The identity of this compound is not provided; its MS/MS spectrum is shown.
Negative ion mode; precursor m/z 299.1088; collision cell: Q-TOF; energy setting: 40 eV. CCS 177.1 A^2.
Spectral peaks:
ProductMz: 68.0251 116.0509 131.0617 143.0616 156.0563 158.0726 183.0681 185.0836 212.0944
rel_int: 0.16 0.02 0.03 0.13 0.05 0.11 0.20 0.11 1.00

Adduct [M-H]- -> M = 299.1088 + 1.0073 = 300.1161 Da
My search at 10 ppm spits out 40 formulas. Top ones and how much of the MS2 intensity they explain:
C14H16N6S +1.2 ppm, 100%
C13H20N2O4S +5.7 ppm, 100%
C16H17ClN4 +6.3 ppm, 100%
While C14H16N6S and C16H17ClN4 explain an equal share of the peaks, the assignment goes to C14H16N6S (+1.2 ppm, RDBE 10).
Main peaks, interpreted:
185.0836 C10H9N4-, loss of C4H6N2S
158.0726 C9H8N3-, loss of C5H7N3S
156.0563 C9H6N3-, loss of C5H9N3S
143.0616 C9H7N2-, loss of C5H8N4S
68.0251 C2H2N3-, loss of C12H13N3S
Solution: 3-ethyl-N-({3-[(1H-1,2,4-triazol-1-yl)methyl]phenyl}methyl)-1,2,4-thiadiazol-5-amine (C14H16N6S), SMILES n1c(CC)nsc1NCc1cccc(Cn2cncn2)c1.
